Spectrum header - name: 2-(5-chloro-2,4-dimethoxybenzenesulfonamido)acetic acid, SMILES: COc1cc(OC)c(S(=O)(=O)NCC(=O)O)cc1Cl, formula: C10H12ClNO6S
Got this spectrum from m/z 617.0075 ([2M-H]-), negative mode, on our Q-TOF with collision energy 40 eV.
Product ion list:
strong (>30%): 234.9838 308.0002
medium (5-30%): 171.0221 249.9949
CCS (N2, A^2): 217.5
